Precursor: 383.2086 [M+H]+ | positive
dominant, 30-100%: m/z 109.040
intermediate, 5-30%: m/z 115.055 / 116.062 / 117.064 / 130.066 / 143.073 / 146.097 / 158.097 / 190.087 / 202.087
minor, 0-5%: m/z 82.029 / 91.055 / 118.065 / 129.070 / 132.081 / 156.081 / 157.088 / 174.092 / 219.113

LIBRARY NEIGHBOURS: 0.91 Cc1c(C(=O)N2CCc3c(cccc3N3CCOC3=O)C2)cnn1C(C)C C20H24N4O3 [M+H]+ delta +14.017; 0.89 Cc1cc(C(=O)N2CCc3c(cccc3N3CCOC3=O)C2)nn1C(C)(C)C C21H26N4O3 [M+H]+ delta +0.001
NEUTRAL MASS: 382.2005
FORMULA: C21H26N4O3
PRECURSOR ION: C21H27N4O3+
SMILES: Cc1c(C(=O)N2CCc3c(cccc3N3CCOC3=O)C2)cnn1C(C)(C)C
INSTRUMENT: Bruker timsTOF Pro 2
COLLISION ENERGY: 60 eV
CCS: 193.2
